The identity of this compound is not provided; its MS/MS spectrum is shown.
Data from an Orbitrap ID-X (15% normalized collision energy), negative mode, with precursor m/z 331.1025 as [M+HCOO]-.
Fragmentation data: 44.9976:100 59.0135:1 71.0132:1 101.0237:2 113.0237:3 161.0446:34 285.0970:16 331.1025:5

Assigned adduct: [M+HCOO]-. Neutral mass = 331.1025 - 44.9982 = 286.1043 Da.
16 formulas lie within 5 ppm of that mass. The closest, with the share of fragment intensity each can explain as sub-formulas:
C11H20F2O4S -2.6 ppm, 100%
C13H18O7 -3.3 ppm, 100%
C9H14F4N4O2 -3.5 ppm, 100%
C8H15N8O2P -4.4 ppm, 100%
Parsimony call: C13H18O7 (-3.3 ppm, RDBE 5) beats C11H20F2O4S, which covers the fragments equally but needs more heteroatom kinds.
So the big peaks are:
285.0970 C13H17O7-, loss of formic acid from the adduct (CH2O2)
161.0446 C6H9O5-, loss of C8H10O4
44.9976 CHO2-, loss of C13H18O7
What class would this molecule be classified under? Organic oxygen compounds > Organooxygen compounds
The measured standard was Methylarbutin (C13H18O7), SMILES O(C)c1ccc(OC2OC(CO)C(O)C(O)C2O)cc1.
